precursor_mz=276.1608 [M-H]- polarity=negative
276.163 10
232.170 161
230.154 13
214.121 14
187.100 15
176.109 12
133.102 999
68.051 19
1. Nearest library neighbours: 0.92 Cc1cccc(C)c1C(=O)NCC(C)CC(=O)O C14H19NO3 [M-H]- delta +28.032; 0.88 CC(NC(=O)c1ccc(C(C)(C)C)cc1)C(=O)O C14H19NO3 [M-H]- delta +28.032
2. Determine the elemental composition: C16H23NO3
3. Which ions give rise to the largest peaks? 232.170 C15H22NO-, 133.102 C10H13-
4. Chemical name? 2-[(4-tert-butylphenyl)formamido]-3-methylbutanoic acid
5. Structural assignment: C(=O)(NC(C(=O)O)C(C)C)c1ccc(C(C)(C)C)cc1
6. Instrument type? Bruker timsTOF Pro 2
7. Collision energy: 40 eV
8. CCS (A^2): 180.5
